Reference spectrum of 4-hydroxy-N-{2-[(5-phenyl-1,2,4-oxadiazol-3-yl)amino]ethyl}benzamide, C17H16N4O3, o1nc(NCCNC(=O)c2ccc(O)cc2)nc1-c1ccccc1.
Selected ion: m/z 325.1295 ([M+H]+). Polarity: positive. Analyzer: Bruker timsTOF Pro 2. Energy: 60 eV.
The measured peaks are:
65.039 / 16
77.039 / 23
93.035 / 66
105.034 / 31
112.024 / 11
121.029 / 100
Ion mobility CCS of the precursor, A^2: 180.4
